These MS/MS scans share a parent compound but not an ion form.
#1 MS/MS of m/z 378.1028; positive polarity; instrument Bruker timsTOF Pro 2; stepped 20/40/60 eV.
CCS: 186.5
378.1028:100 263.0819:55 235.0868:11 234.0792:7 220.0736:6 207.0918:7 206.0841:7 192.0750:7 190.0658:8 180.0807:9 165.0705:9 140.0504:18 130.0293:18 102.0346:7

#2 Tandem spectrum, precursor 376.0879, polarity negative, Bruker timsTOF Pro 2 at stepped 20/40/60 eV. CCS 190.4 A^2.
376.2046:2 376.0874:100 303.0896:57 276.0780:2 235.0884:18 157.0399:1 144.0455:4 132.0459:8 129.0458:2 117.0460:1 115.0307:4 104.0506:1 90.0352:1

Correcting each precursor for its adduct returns 377.0955 from 378.1028 as [M+H]+; 377.0952 from 376.0879 as [M-H]-.
Chemical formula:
C19H15N5O2S
Determine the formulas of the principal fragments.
from the [M+H]+ precursor, 263.0819 C16H11N2O2+, 235.0868 C15H11N2O+, 207.0918 C14H11N2+, 206.0841 C14H10N2+
What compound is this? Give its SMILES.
c1cccc(-c2noc3nc(C4CC4)cc(C(=O)Nc4nnc(C)s4)c23)c1
